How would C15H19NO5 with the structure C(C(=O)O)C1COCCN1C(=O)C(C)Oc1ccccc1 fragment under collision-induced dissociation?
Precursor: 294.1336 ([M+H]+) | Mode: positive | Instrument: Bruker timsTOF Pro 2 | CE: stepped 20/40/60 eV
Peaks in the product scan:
peak_list <- data.frame(mz = c(77.0392, 86.0606, 93.0704, 121.0651, 146.0817, 234.1127, 276.1231, 294.1341),
  h = c(54, 46, 20, 100, 26, 51, 12, 12),
  label = c("C6H5+", "C4H8NO+", "C7H9+", "C8H9O+", "C6H12NO3+", "C13H16NO3+", "C15H18NO4+", "C15H20NO5+"))
CCS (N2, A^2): 164.8
